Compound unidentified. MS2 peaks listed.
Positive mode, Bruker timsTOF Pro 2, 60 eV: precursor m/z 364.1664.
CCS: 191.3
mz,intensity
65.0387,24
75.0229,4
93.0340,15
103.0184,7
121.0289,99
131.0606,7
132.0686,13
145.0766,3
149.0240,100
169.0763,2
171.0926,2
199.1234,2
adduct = [M+H]+
formula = C21H21N3O3
smiles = O=C(O)c1ccc(C(=O)N2CCC(Cc3nc4ccccc4[nH]3)CC2)cc1
